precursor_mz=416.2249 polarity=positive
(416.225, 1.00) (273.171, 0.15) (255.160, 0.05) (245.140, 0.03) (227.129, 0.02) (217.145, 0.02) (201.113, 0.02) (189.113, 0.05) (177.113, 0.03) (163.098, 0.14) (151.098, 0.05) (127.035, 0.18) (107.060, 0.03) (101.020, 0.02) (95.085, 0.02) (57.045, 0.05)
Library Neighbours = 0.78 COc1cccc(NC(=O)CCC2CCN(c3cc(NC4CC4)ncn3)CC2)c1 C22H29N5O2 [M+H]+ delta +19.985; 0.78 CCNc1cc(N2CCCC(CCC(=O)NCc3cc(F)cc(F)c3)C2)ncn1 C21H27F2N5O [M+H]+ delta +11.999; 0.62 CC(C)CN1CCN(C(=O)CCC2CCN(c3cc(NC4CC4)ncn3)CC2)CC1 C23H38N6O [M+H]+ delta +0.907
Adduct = [M+H]+
Candidate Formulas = C22H35F2NS2 (-0.7 ppm), C22H27F2N5O (-1.8 ppm), C15H33N3O10 (+2.5 ppm), C18H38ClNO5S (+4.1 ppm); 37 CHNOPSFCl formulas within 5 ppm
Formula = C22H27F2N5O
Fragments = 273.171 C15H21N4O+, 255.160 C15H19N4+, 163.098 C8H11N4+, 151.098 C7H11N4+, 127.035 C7H5F2+
Name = 3-{1-[6-(CYCLOPROPYLAMINO)PYRIMIDIN-4-YL]PIPERIDIN-4-YL}-N-[(2,5-DIFLUOROPHENYL)METHYL]PROPANAMIDE
Smiles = O=C(CCC1CCN(c2cc(NC3CC3)ncn2)CC1)NCc1cc(F)ccc1F
Instrument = Orbitrap ID-X, MSn scans merged into one pseudo-MS2
Collision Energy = stepped or merged NCE 15/20/40/60
